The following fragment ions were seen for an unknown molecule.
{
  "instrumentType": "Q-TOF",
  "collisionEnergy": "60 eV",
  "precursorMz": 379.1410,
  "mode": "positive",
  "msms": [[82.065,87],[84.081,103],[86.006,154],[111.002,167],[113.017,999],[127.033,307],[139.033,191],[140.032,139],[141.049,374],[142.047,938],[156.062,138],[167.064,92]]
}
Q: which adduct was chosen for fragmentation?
[M+H]+
Elemental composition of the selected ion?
C18H21F2N4OS+
Annotation, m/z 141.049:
C6H9N2S+
Formula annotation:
C18H20F2N4OS
Resolved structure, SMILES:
O=C1C(N2CCCN(c3nccs3)CC2)CCN1c1c(F)cccc1F
